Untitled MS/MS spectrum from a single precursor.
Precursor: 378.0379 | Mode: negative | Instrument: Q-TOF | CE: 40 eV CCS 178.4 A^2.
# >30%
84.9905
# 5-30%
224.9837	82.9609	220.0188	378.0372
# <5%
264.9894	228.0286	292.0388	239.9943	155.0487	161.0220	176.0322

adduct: [M-H]-
formula: C13H12F3N3O5S
smiles: C(C)OC(=O)c1cc(NS(=O)(=O)c2ccccc2OC(F)(F)F)[nH]n1
name: ethyl 5-[2-(trifluoromethoxy)benzenesulfonamido]-1H-pyrazole-3-carboxylate
